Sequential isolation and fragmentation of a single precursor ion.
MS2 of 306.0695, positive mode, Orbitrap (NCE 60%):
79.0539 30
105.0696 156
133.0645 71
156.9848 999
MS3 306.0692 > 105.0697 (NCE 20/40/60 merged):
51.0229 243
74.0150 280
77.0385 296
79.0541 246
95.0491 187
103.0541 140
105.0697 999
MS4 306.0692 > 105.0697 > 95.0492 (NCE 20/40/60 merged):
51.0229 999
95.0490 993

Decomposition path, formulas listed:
C16H14ClFNO2+ -(C8H5ClFNO2)-> C8H9+
ADDUCT	[M+H-H2O]+
FORMULA	C16H15ClFNO3
SMILES	O=C(NCC1(O)CCCc2occc21)c1c(F)cccc1Cl
